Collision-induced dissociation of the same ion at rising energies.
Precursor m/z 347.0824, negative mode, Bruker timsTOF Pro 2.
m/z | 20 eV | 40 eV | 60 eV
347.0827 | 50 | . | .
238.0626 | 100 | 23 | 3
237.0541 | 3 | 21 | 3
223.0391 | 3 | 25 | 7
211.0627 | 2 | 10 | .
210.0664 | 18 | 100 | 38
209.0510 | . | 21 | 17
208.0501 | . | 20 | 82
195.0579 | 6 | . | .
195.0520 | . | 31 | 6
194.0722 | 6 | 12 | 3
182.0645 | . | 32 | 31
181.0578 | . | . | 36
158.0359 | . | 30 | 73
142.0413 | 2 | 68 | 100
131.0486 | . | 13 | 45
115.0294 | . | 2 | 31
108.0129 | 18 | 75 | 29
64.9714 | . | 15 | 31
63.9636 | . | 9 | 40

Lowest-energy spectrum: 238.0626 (C13H8N3O2-) on top. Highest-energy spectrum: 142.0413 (C8H4N3-) on top.
ADDUCT: [M-H]-
FRAGMENTS: 238.0626 C13H8N3O2-; 210.0664 C12H8N3O-; 208.0501 C12H6N3O-; 194.0722 C12H8N3-; 158.0359 C8H4N3O-; 142.0413 C8H4N3-; 115.0294 C7H3N2-; 108.0129 C2H6NO2S-
FORMULA: C15H16N4O4S
SMILES: Cc1oc(S(=O)(=O)N(C)C)cc1C(=O)Nc1ccc2c[nH]nc2c1
